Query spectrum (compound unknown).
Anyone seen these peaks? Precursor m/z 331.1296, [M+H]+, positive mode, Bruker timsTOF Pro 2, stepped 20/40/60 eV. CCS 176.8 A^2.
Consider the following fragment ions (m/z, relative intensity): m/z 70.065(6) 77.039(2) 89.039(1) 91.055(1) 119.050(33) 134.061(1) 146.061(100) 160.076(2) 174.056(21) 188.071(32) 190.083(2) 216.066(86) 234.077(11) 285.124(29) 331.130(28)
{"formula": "C17H18N2O5", "smiles": "COc1ccc(-c2nc(C(=O)N3CCCC3C(=O)O)c(C)o2)cc1"}
